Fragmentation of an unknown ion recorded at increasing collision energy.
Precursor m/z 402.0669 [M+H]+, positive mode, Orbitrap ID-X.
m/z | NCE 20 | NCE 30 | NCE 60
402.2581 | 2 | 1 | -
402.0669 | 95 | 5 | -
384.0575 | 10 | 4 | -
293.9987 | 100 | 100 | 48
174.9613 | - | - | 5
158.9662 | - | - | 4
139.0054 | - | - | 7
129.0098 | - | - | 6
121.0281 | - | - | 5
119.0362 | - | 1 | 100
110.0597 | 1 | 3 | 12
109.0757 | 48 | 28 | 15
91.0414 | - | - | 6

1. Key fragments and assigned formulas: 384.0575 C19H15ClN3O2S+; 293.9987 C13H9ClNO3S+; 109.0757 C6H9N2+
2. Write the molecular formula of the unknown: C19H16ClN3O3S
3. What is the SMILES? O=C(NCc1ccccn1)c1ccc(NS(=O)(=O)c2cccc(Cl)c2)cc1
